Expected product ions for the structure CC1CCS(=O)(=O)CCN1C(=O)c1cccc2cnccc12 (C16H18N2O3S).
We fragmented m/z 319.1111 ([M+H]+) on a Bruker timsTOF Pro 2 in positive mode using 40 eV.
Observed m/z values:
**weak, below 5%** 98.0972 [C6H12N+] 170.0609 [C11H8NO+] 172.0760 173.0722 [C10H9N2O+] 185.0713 [C11H9N2O+] 201.1029 [C12H13N2O+] 227.1183 [C14H15N2O+] 255.1507 [C16H19N2O+]
**medium, 5-30%** 128.0504 [C9H6N+] 129.0578 [C9H7N+] 130.0655 [C9H8N+] 143.0734 156.0809 171.0919 [C11H11N2+] 199.0871 [C12H11N2O+]
**strong, above 30% of base peak** 156.0451 [C10H6NO+] 158.0604 [C10H8NO+] 319.1119 [C16H19N2O3S+]
CCS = 174.7
